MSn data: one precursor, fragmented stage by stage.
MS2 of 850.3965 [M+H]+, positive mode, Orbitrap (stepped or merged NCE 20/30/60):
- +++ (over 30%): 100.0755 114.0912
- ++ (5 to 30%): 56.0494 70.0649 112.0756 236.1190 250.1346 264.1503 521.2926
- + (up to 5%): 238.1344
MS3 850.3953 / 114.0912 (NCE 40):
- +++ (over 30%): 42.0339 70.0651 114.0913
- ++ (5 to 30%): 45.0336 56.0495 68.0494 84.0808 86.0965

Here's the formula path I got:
C46H56N7O7S+, minus C40H44N6O6S gives C6H12NO+
formula: C46H55N7O7S
smiles: c1(-c2cccc3c(CCCOc4cccc5ccccc45)c(C(=O)O)n(CCN4CCOCC4)c23)c(C)nn(C)c1COc1ccc(N2CCN(S(=O)(=O)N(C)C)CC2)cc1
